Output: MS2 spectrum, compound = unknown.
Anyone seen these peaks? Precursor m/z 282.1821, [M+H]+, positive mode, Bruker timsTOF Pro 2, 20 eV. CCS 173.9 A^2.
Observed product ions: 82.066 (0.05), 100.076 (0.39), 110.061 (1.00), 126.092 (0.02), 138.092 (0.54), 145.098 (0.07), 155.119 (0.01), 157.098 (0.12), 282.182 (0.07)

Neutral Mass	281.1739
Formula	C14H23N3O3
Groups	amide, secondary amine, morpholine
Smiles	CCc1noc(CC)c1CNC(=O)C1NCCOC1C
Name	(2R,3S)-N-[(3,5-diethyl-1,2-oxazol-4-yl)methyl]-2-methylmorpholine-3-carboxamide
